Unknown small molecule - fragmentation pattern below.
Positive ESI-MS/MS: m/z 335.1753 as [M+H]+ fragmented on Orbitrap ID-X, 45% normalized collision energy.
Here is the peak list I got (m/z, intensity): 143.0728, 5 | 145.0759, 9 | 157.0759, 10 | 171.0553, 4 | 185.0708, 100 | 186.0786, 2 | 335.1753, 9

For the [M+H]+ case the neutral comes to 335.1753 - 1.0073 = 334.1680 Da.
Filtering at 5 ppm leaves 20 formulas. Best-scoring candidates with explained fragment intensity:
C21H22N2O2 -0.3 ppm, 100%
C18H23FN2O3 -3.7 ppm, 100%
C14H19FN8O +4.3 ppm, 100%
Parsimony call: C21H22N2O2 (-0.3 ppm, RDBE 12) beats C18H23FN2O3, which covers the fragments equally but needs more heteroatom kinds.
What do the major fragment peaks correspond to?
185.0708 C11H9N2O+, loss of C10H14O
171.0553 C10H7N2O+, loss of C11H16O
157.0759 C10H9N2+, loss of C11H14O2
145.0759 C9H9N2+, loss of C12H14O2
143.0728 C10H9N+, loss of C11H14NO2
Fragments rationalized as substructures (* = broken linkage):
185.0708 *CC(=O)Nc1cccc2ncccc12
171.0553 *C(=O)Nc1cccc2ncccc12
145.0759 *Nc1cccc2ncccc12
The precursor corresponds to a C21H22N2O2 species with structure CC(C)(C)c1ccc(OCC(=O)Nc2cccc3ncccc23)cc1.
